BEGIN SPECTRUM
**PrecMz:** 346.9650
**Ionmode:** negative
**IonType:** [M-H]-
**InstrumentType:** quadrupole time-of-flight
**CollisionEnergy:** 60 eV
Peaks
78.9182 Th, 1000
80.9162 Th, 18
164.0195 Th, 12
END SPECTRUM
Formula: C12H8BrF3N2O2
Fragments: 78.9182 Br-
Groups: amide; benzene ring; trifluoromethyl; aryl bromide
Smiles: O=C(Cc1ccon1)Nc1cc(C(F)(F)F)ccc1Br
